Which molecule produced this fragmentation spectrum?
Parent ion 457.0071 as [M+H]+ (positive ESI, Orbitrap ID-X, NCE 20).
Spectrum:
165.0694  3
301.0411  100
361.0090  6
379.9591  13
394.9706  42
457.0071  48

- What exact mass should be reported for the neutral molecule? 456.0000
- Which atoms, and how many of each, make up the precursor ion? C17H16BrClFN4O3+
- Major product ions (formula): 394.9706 C15H10BrClFN4O+; 379.9591 C15H9BrClFN3O+; 361.0090 C15H11BrFN4O+
- Fragment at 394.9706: C15H10BrClFN4O+
- Which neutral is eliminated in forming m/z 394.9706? C2H6O2
- Which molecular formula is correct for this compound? C17H15BrClFN4O3
- Rings/DBs: 11
- Chemotaxonomic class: Benzimidazoles
- Does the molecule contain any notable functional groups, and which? amide, alcohol, aniline nitrogen, benzene ring, imidazole, aryl fluoride, aryl chloride
- Output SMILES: Cn1cnc2c(F)c(Nc3ccc(Br)cc3Cl)c(C(=O)NOCCO)cc21
- Identified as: Selumetinib
